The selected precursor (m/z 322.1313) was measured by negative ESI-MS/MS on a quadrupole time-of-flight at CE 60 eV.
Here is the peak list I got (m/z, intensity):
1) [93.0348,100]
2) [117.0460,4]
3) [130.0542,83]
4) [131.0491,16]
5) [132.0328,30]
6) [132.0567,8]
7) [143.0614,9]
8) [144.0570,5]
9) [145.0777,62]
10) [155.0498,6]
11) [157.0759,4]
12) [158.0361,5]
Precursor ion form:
[M-H]-
Note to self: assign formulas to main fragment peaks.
144.0570 C8H6N3-; 93.0348 C6H5O-
Which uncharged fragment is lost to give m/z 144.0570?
C9H10N2O2
Molecular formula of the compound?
C17H17N5O2
Index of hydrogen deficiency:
12
Elucidated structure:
CCc1nnnn1-c1ccccc1NC(=O)COc1ccccc1
